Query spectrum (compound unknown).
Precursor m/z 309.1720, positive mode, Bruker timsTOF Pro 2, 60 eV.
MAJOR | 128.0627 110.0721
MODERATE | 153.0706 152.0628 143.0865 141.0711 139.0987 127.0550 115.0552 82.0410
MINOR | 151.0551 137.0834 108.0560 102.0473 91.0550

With [M+H]+ as the ion type, we get M = 309.1720 - 1.0073 = 308.1647.
Even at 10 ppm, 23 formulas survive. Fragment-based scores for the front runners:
C18H20N4O +3.3 ppm, 100%
C8H18F2N10O +4.6 ppm, 91%
C11H17FN10 +8.3 ppm, 100%
Candidates C18H20N4O and C11H17FN10 share identical fragment coverage; final call C18H20N4O (+3.3 ppm, RDBE 11).
Interpretation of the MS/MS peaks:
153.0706 C12H9+, loss of C6H12N4O
152.0628 C12H8+, loss of C6H13N4O
143.0865 C11H11+, loss of C7H10N4O
139.0987 C6H11N4+, loss of C12H10O
128.0627 C10H8+, loss of C8H13N4O
127.0550 C10H7+, loss of C8H14N4O
115.0552 C9H7+, loss of C9H14N4O
110.0721 C5H8N3+, loss of C13H13NO
82.0410 C3H4N3+, loss of C15H17NO
Give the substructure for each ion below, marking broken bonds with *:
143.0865 *C1CC12CCc1ccccc12
139.0987 *N1CCC(c2nnc[nH]2)C1
128.0627 *CC1(*)CCc2ccccc21
127.0550 *CC1(*)CCc2ccccc21
The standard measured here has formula C18H20N4O and structure O=C(C1CC12CCc1ccccc12)N1CCC(c2nnc[nH]2)C1.
